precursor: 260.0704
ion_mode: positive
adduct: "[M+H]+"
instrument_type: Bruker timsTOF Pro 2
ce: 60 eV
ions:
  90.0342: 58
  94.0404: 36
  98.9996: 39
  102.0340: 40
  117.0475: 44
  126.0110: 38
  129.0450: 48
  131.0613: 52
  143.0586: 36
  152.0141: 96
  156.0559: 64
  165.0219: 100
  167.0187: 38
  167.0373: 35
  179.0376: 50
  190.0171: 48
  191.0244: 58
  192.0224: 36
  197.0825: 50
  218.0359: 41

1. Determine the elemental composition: C12H10ClN5
2. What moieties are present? aniline nitrogen; benzene ring; imidazole; aryl chloride
3. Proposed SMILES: Nc1nccnc1-c1nc2cccc(Cl)c2n1C
